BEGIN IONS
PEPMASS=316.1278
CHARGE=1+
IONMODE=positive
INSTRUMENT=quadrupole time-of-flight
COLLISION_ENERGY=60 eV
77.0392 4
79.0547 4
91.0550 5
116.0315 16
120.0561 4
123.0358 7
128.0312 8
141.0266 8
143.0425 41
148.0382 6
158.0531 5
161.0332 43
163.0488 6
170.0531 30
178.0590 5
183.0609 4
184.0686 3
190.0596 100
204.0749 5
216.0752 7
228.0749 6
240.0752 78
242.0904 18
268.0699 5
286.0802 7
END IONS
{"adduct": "[M+H]+", "formula": "C14H16F3N3O2", "smiles": "Cc1cc(C(F)(F)F)nc(N2CCC3(CCOC3=O)CC2)n1"}
